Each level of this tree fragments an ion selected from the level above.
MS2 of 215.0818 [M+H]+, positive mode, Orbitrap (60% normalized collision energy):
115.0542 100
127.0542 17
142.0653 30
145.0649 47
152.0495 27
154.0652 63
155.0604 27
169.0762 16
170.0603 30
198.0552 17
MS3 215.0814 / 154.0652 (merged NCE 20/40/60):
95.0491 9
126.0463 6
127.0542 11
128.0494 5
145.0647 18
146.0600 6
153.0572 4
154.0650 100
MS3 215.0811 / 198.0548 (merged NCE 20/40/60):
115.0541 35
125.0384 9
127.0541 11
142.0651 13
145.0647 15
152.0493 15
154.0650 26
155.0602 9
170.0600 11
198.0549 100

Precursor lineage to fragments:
C12H11N2O2+, minus CH3NO2 gives C11H8N+
C12H11N2O2+, minus H3N gives C12H8NO2+
Question: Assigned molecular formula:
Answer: C12H10N2O2
Question: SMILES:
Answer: c1cccc(-c2cc(C(=O)O)cnc2N)c1
